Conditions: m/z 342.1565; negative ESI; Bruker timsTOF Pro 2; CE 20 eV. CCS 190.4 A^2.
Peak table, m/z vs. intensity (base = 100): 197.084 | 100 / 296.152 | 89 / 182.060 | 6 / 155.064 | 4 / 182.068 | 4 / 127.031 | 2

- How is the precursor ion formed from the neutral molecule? [M+HCOO]-
- Suggest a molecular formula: C16H19N5O
- Substructures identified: amide; nitrile; benzene ring
- Structure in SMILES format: Cc1nnc(-c2cccc(C#N)c2)n1CC(=O)NCC(C)C
